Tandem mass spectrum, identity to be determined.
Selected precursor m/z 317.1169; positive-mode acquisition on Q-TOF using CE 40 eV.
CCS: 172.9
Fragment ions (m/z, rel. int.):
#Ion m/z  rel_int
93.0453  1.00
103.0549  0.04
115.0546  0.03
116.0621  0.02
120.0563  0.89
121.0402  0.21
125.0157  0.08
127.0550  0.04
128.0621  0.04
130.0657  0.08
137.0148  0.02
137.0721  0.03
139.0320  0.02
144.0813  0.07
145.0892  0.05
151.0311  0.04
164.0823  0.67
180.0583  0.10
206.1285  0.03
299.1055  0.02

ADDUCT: [M+H]+
FORMULA: C16H17ClN4O
SMILES: Nc1cccc(C(=O)N2CCNCC2c2ccccc2Cl)n1
